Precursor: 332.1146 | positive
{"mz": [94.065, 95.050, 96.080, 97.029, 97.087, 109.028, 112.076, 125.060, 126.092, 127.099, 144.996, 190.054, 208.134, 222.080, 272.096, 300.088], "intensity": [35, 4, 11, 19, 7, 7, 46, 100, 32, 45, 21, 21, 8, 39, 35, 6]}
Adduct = [M+H]+
Formula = C14H21NO6S
Smiles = COCC1(C(=O)OC)CCCCN1S(=O)(=O)c1ccc(C)o1
Instrument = Bruker timsTOF Pro 2
Collision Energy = stepped 20/40/60 eV
Ccs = 166.5
